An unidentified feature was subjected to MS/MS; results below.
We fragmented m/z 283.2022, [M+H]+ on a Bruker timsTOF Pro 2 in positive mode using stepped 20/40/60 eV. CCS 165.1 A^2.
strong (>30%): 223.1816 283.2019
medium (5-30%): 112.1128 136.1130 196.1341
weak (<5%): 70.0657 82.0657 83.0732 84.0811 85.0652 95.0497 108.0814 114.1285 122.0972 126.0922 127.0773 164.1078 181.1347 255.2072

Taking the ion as [M+H]+, the neutral mass is 283.2022 - 1.0073 = 282.1949 Da.
Even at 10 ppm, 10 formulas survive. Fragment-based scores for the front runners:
C8H26N8OS -0.4 ppm, 19%
C15H26N2O3 +2.1 ppm, 97%
C9H27N6O2P +5.7 ppm, 80%
C13H23FN6 -6.7 ppm, 26%
C8H23FN8O2 +7.5 ppm, 93%
C15H26N2O3 (+2.1 ppm, RDBE 4) gives the best fit to the product ions.
MS2 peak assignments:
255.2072 C14H27N2O2+, loss of carbon monoxide (CO)
223.1816 C13H23N2O+, loss of C2H4O2
196.1341 C11H18NO2+, loss of C4H9NO
181.1347 C10H17N2O+, loss of C5H10O2
136.1130 C9H14N+, loss of C6H13NO3
112.1128 C7H14N+, loss of C8H13NO3
84.0811 C5H10N+, loss of C10H17NO3; tetrahydropyridinium (piperidine type)
82.0657 C5H8N+, loss of C10H19NO3
Matched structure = methyl 2-methyl-1-[2-oxo-1-(propan-2-yl)piperidin-3-yl]pyrrolidine-2-carboxylate, C15H26N2O3, COC(=O)C1(C)CCCN1C1CCCN(C(C)C)C1=O
